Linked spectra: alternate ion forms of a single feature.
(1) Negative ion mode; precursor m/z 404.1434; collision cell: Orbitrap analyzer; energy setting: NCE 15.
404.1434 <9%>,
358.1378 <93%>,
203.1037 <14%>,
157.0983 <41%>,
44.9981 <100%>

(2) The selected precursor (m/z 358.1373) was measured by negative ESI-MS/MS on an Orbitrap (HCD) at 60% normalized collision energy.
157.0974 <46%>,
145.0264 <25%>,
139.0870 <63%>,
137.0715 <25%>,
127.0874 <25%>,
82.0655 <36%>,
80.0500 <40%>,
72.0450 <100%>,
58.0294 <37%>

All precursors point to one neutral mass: 359.1452 from 404.1434 as [M+HCOO]-; 359.1446 from 358.1373 as [M-H]-.
formula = C16H20F3N3O3
fragments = from the [M+HCOO]- precursor, 358.1378 C16H19F3N3O3-; 157.0983 C7H13N2O2-
smiles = CNC(=O)CC1CN(C(=O)NCc2cccc(C(F)(F)F)c2)CC1O
